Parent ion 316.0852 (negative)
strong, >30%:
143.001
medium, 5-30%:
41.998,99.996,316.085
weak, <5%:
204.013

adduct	[M-H]-
formula	C16H16ClN3O2
fragments	143.001 C5H4ClN2O-, 99.996 C4H3ClN-, 41.998 CNO-
diagnostic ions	41.998 = cyanate
groups	amide; lactam; benzene ring; aryl chloride
smiles	O=C1CCC(NC(=O)c2cc(Cl)c[nH]2)C(c2ccccc2)N1
instrument	Orbitrap ID-X
collision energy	NCE 30
